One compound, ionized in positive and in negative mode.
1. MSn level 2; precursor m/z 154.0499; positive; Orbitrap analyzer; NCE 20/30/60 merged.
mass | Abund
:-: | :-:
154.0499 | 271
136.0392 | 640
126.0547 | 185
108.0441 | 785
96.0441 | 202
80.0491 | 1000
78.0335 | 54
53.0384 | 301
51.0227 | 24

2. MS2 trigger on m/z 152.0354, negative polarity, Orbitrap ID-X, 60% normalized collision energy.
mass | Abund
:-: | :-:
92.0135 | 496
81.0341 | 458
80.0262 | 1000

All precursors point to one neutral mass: 153.0426 from 154.0499 as [M+H]+, 153.0427 from 152.0354 as [M-H]-.
FORMULA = C7H7NO3
FRAGMENTS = from the [M-H]- precursor, 92.0135 C5H2NO-
SMILES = O=C(O)Cn1ccccc1=O
